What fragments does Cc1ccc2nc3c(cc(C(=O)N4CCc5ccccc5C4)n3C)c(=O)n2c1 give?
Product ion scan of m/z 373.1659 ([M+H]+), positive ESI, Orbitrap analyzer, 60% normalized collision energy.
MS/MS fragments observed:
115.054:31 117.070:50 142.065:94 143.060:46 160.075:100 213.090:45 214.097:57 269.103:39
